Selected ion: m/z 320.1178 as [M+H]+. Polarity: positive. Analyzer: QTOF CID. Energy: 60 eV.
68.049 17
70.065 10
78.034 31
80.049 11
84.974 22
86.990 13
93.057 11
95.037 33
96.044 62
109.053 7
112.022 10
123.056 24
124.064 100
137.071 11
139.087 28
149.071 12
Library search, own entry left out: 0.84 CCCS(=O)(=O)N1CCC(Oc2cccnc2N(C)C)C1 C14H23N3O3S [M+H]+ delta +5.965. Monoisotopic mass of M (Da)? 319.1103. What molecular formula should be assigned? C14H17N5O2S. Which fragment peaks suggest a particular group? 70.065 = pyrrolinium (proline/pyrrolidine immonium). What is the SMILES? CN(C)c1ncccc1OC1CCN(C(=O)c2cnns2)C1.
